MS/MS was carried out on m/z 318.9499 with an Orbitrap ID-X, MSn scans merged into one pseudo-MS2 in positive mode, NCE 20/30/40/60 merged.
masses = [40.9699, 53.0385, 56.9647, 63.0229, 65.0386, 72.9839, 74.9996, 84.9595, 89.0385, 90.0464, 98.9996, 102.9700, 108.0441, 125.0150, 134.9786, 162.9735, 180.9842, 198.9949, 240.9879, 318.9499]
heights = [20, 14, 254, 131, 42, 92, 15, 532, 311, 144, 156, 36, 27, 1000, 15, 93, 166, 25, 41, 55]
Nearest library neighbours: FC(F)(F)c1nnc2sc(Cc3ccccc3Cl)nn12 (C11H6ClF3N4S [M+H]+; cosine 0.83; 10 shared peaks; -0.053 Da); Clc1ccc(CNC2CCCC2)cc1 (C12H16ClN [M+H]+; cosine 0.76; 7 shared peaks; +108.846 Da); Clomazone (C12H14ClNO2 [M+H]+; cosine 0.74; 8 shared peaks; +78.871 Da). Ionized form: [M+H]+. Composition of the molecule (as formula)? C10H8ClIN2. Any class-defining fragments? 125.0150 = chlorobenzyl. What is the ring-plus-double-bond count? 7. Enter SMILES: Clc1ccccc1Cn1cc(I)cn1.
